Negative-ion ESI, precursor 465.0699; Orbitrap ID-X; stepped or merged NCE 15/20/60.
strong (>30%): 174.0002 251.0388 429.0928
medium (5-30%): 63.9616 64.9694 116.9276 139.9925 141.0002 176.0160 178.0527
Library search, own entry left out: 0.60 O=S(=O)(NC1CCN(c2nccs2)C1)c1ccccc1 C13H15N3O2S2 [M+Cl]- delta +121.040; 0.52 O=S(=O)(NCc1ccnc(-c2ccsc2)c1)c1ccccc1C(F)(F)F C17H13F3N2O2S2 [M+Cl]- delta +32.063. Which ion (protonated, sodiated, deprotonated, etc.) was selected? [M+Cl]-. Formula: C21H22N2O4S2. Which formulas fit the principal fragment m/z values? 429.0928 C21H21N2O4S2-, 178.0527 C6H12NO3S-, 139.9925 C6H4O2S-. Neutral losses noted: ClH (hydrogen chloride) to 429.0928. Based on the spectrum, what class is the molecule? Benzenoids > Benzene and substituted derivatives > Benzenesulfonamides. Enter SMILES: CN(CC1CCCO1)S(=O)(=O)c1ccc(C(=O)Nc2ccc3sccc3c2)cc1.
